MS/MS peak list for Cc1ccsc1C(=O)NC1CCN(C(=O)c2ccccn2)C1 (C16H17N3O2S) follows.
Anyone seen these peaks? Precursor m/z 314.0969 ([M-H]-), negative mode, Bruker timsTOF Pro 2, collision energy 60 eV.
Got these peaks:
|m/z (Th)|rel. int.|label|
|-----|-----|-----|
|70.9962|389||
|96.0045|149|C5H4S-|
|97.0120|999|C5H5S-|
|98.0095|22||
CCS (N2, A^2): 177.7
